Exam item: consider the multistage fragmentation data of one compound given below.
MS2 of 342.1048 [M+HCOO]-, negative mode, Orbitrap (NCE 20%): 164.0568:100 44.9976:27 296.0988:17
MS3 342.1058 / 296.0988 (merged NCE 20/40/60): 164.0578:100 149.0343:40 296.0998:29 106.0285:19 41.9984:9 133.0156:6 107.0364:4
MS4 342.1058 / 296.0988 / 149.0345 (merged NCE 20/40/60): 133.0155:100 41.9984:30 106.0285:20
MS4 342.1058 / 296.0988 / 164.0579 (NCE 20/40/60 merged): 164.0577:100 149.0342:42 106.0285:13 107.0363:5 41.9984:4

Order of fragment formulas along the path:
C12H16N5O7-, minus CH2O2 gives C11H14N5O5-, minus C6H11O4 gives C5H3N5O-
C12H16N5O7-, minus CH2O2 gives C11H14N5O5-, minus C5H8O4 gives C6H6N5O-
{"formula": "C11H15N5O5", "np_class": "Carbohydrates / Nucleosides", "smiles": "n1c(OC)nc2c(ncn2C2OC(CO)C(O)C2O)c1N", "name": "Spongosine", "reported_from": "Vibrio harveyi"}
